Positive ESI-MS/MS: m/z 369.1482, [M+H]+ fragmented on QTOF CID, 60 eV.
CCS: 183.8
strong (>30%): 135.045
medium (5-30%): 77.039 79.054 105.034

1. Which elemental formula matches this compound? C17H24N2O5S
2. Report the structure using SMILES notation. CCN(CC(=O)NC1(C)CCS(=O)(=O)C1)Cc1ccc2c(c1)OCO2
